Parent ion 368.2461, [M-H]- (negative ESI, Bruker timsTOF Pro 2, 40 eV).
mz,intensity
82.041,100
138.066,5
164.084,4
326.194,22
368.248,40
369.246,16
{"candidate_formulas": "C21H31N5O (+1.4 ppm), C18H37F2NO2S (+5.6 ppm), C17H37ClFN3O2 (-6.7 ppm), C13H32FN7O4 (+9.2 ppm); 19 CHNOPSFCl formulas within 10 ppm", "formula": "C21H31N5O", "fragments": "164.084 C8H10N3O-; 82.041 C3H4N3-", "rdbe": "9", "smiles": "Cc1cccc(CN2CCN(C(C)C(=O)Nc3ccnn3C(C)C)CC2)c1"}
